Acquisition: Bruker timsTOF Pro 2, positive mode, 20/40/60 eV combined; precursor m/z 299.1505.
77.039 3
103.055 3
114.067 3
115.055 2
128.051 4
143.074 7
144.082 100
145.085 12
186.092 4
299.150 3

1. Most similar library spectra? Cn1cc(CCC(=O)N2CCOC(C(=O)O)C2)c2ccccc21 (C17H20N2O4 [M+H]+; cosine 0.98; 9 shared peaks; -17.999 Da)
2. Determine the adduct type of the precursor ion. [M+H]+
3. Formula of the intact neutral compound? C16H18N4O2
4. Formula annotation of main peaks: 186.092 C12H12NO+, 144.082 C10H10N+, 143.074 C10H9N+
5. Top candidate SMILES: CC(NC(=O)CCc1cn(C)c2ccccc12)c1ncon1
